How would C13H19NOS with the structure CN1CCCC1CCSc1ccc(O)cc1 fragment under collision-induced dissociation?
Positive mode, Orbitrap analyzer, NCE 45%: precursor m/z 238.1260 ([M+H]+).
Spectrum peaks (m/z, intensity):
84.0803; 100 <C5H10N+>
112.1116; 64 <C7H14N+>
58.0648; 39 <C3H8N+>
44.0493; 23 <C2H6N+>
139.0208; 19 <C7H7OS+>
81.0695; 17 <C6H9+>
238.1262; 8 <C13H20NOS+>
70.0648; 6 <C4H8N+>
